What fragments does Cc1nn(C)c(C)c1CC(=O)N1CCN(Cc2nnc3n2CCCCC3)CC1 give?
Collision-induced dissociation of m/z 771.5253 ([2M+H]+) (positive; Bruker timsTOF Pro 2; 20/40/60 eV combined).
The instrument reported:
# peak_mz	Relative	annotation
236.1876	128	C12H22N5+
249.1712	281	C13H21N4O+
386.2668	1000	C20H32N7O+
